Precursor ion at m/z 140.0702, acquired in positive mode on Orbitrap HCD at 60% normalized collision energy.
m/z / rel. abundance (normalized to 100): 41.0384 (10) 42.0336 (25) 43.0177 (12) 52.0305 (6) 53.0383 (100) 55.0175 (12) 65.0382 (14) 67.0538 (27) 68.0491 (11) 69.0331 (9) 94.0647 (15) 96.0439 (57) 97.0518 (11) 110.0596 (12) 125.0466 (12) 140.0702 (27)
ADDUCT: [M+H]+
FORMULA: C7H9NO2
NAME: deferiprone
SMILES: O=c1ccn(C)c(C)c1O
